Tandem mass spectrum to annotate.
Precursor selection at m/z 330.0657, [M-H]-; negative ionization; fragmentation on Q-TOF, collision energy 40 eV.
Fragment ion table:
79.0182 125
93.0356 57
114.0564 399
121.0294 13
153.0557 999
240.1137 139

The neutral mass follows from [M-H]- as 330.0657 + 1.0073 = 331.0730 Da.
Of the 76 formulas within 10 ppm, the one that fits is C13H17NO7S (+1.2 ppm, RDBE 6).
Fragments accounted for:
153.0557 C8H9O3-, loss of C5H7NO4S
114.0564 C5H8NO2-, loss of C8H8O5S
93.0356 C6H5O-, loss of C7H11NO6S
79.0182 C5H3O-, loss of C8H13NO6S
Solution: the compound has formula C13H17NO7S and SMILES COC(=O)c1c(C)oc(C)c1S(=O)(=O)N1CCCC1C(=O)O.
